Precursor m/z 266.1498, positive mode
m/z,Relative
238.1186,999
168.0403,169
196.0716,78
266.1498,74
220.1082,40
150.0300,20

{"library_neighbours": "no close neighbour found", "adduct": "[M+H]+", "candidate_formulas": "C11H21F2N3S (+0.4 ppm), C13H19N3O3 (-0.4 ppm), C8H20ClN7O (+2.8 ppm), C7H20N7O2P (+3.4 ppm), C10H20FN3O4 (-4.8 ppm)", "formula": "C13H19N3O3", "fragments": "238.1186 C11H16N3O3+; 196.0716 C8H10N3O3+; 168.0403 C6H6N3O3+", "smiles": "c1(C(=O)OCC)[nH]nc(NC(=O)C(C)C2CC2)c1C", "instrument": "Orbitrap ID-X", "collision_energy": "NCE 20%"}
